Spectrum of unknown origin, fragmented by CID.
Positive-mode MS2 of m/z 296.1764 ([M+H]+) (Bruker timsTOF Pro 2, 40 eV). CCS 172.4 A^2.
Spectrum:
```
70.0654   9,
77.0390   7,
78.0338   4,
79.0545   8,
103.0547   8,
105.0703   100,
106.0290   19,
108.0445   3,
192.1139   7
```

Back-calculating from [M+H]+, 296.1764 - 1.0073 yields a neutral mass of 295.1691 Da.
15 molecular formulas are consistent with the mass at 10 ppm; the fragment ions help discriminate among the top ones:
C15H22FN3O2 -1.6 ppm, 100%
C18H21N3O +2.2 ppm, 100%
C16H26NO2P -3.4 ppm, 96%
C17H26ClNO -4.0 ppm, 96%
C15H25N3OS -9.2 ppm, 100%
Parsimony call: C18H21N3O (+2.2 ppm, RDBE 10) beats C15H22FN3O2, which covers the fragments equally but needs more heteroatom kinds.
Annotated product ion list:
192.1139 C10H14N3O+, loss of C8H8
106.0290 C6H4NO+, loss of C12H18N2
105.0703 C8H9+, loss of C10H13N3O
103.0547 C8H7+, loss of C10H15N3O
79.0545 C6H7+, loss of C12H15N3O
78.0338 C5H4N+, loss of C13H18N2O
77.0390 C6H5+, loss of C12H17N3O; phenyl
70.0654 C4H8N+, loss of C14H14N2O; pyrrolinium (proline/pyrrolidine immonium)
Structural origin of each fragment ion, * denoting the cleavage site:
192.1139 *N1CCC(NC(=O)c2cccnc2)C1
106.0290 *C(=O)c1cccnc1
105.0703 *C(C)c1ccccc1
103.0547 *C(C)c1ccccc1
Solution: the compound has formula C18H21N3O and SMILES c1cccc(C(C)N2CCC(NC(=O)c3cccnc3)C2)c1.
